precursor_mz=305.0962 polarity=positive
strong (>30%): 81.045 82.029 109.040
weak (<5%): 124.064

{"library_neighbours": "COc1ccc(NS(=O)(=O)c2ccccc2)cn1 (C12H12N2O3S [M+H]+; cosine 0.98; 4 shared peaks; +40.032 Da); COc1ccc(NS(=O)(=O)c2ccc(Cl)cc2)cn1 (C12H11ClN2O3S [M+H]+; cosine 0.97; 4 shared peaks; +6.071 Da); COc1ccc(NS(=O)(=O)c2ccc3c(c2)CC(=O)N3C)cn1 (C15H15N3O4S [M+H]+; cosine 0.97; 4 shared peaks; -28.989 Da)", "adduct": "[M+H]+", "candidate_formulas": "C15H16N2O3S (+2.5 ppm), C9H18F2N2O5S (-5.0 ppm), C16H9FN6 (+5.4 ppm), C17H14F2O3 (-7.2 ppm); 59 CHNOPSFCl formulas within 10 ppm", "formula": "C15H16N2O3S", "precursor_ion": "C15H17N2O3S+", "fragments": "124.064 C6H8N2O+; 109.040 C5H5N2O+; 81.045 C4H5N2+", "smiles": "COc1ccc(NS(=O)(=O)c2ccc3c(c2)CCC3)cn1", "instrument": "Bruker timsTOF Pro 2", "collision_energy": "60 eV", "ccs": "174.0"}
